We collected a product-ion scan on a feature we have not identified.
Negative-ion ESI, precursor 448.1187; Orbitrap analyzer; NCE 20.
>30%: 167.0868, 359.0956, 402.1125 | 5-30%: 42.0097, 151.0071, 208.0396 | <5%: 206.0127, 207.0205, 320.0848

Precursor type [M+HCOO]-; M(neutral) = 448.1187 - 44.9982 = 403.1205 Da.
Within 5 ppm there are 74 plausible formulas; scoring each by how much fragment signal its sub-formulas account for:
C17H15F2N7O3 +0.1 ppm, 100%
C14H20Cl2FN9 +0.6 ppm, 100%
C15H17F4N7S +0.7 ppm, 100%
C22H18ClN5O +1.3 ppm, 100%
Coverage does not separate C22H18ClN5O from C17H15F2N7O3; the formula is C22H18ClN5O (+1.3 ppm, RDBE 16).
How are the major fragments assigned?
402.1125 C22H17ClN5O-, loss of formic acid from the adduct (CH2O2)
208.0396 C8H7ClN5-, loss of C15H12O3
167.0868 C13H11-, loss of C10H8ClN5O3
Structural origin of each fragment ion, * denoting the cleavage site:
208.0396 *NCc1nnnn1-c1ccc(Cl)cc1
167.0868 *C(c1ccccc1)c1ccccc1
With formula C22H18ClN5O, the structure that explains the spectrum is O=C(NCc1nnnn1-c1ccc(Cl)cc1)C(c1ccccc1)c1ccccc1.
